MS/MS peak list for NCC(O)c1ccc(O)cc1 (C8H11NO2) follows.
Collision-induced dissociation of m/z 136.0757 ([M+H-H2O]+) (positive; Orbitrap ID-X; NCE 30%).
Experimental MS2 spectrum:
[91.054 / 999 | 107.049 / 53 | 118.065 / 28 | 119.049 / 161 | 136.076 / 73]
